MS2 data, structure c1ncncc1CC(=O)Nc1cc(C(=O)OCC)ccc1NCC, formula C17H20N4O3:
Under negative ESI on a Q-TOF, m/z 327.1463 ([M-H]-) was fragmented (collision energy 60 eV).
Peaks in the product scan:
peak_mz,height [%],ion
93.046,74,C5H5N2-
105.046,48,C6H5N2-
106.053,51,
117.045,32,
119.025,94,C6H3N2O-
132.032,52,
133.041,41,
134.084,100,
149.035,32,
150.042,19,
161.036,24,
189.067,31,C10H9N2O2-
CCS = 184.3
